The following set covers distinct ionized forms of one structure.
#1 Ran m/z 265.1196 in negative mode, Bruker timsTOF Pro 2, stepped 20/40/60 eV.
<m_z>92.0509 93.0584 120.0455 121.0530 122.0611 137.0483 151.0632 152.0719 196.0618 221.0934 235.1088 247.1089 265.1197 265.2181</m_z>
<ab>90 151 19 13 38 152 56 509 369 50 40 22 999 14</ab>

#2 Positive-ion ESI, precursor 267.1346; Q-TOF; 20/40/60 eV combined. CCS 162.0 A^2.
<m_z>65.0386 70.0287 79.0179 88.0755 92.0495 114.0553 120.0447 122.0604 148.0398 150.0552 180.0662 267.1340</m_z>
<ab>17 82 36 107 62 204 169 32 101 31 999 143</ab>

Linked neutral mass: 266.1269 from 265.1196 as [M-H]-, 266.1273 from 267.1346 as [M+H]+
formula: C13H18N2O4
fragments: from the [M+H]+ precursor, 180.0662 C9H10NO3+, 148.0398 C8H6NO2+, 120.0447 C7H6NO+, 114.0553 C5H8NO2+, 88.0755 C4H10NO+
smiles: COC(=O)c1c(C)[nH]c(C(=O)N2CCOCC2)c1C
name: methyl 2,4-dimethyl-5-(morpholine-4-carbonyl)-1H-pyrrole-3-carboxylate
